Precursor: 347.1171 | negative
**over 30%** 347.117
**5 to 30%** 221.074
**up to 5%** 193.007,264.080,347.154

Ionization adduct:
[M-H]-
Assigned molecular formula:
C16H20N4O3S
Report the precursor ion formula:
C16H19N4O3S-
Can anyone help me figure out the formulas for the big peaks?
264.080 C12H14N3O2S-; 221.074 C11H13N2OS-
Detected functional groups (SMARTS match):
amide; tertiary amine; thiophene
Please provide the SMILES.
Cc1cc(C(=O)Nc2sc3c(c2C(N)=O)CCN(C(C)C)C3)no1
Which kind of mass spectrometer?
Orbitrap ID-X
Collision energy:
NCE 20%
